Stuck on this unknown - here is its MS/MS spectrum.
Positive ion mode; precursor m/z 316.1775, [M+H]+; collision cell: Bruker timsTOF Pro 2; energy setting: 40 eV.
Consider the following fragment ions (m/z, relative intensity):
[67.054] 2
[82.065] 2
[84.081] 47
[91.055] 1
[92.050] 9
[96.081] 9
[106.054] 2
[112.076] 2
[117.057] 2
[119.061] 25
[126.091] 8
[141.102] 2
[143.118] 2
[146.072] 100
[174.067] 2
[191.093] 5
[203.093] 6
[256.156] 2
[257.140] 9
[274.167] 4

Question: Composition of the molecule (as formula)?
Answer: C16H21N5O2
Question: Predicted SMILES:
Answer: CC(=O)NC1CCCN(C(=O)Cn2cc(-n3cccc3)cn2)C1
